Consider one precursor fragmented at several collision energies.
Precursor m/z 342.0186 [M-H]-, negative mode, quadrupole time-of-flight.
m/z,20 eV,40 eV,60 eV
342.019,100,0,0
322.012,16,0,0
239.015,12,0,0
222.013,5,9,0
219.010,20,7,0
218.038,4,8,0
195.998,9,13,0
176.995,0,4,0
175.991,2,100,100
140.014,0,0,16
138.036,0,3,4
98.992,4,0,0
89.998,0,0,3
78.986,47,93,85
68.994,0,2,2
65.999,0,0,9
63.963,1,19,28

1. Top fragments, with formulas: 322.012 C12H11ClF2NO3S-, 78.986 CH3O2S-, 63.963 O2S-
2. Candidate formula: C12H13ClF3NO3S
3. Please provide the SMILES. CS(=O)(=O)CCC(=O)NC(c1ccc(Cl)cc1)C(F)(F)F
